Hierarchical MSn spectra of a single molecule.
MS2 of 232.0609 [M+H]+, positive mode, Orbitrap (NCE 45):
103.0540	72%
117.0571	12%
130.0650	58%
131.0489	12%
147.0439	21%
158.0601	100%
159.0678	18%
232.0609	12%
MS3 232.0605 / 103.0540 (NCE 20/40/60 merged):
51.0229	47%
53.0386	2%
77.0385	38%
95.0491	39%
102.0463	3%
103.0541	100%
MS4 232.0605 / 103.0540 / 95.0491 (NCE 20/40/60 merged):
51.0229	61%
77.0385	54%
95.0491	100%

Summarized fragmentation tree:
C12H10NO4+, minus C4H3NO4 gives C8H7+
{"formula": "C12H9NO4", "smiles": "O=C(O)c1cc(-c2ccc3c(c2)CCO3)on1"}
